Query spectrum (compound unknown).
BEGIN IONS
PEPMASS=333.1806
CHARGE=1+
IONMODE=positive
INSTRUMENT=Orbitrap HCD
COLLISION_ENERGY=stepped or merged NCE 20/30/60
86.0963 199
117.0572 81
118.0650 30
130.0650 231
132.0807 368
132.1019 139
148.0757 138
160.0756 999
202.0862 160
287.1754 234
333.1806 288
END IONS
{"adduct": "[M+H]+", "formula": "C18H24N2O4", "smiles": "COc1cccc2ccn(CCC(=O)NC(CC(C)C)C(=O)O)c12"}
